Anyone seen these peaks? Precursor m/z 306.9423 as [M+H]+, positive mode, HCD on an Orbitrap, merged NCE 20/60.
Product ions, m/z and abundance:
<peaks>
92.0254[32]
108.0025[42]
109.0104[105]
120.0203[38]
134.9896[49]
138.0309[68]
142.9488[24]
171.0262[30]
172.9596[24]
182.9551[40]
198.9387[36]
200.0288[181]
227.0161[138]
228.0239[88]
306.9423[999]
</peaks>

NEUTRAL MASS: 305.9350
PRECURSOR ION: C13H8BrO2S+
FORMULA: C13H7BrO2S
SMILES: c12cc(Br)ccc1oc(-c1cccs1)cc2=O
